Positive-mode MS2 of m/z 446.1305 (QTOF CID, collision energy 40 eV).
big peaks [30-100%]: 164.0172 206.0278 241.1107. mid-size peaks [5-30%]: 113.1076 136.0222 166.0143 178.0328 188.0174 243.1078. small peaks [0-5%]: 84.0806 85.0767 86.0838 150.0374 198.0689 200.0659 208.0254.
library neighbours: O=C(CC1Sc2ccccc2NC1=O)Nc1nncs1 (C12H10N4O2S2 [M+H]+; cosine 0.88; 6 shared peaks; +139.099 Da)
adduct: [M+H]+
neutral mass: 445.1227
formula: C22H24ClN3O3S
smiles: C1CN(CCOc2ccccc2Cl)CCN1C(=O)CC1Sc2ccccc2NC1=O
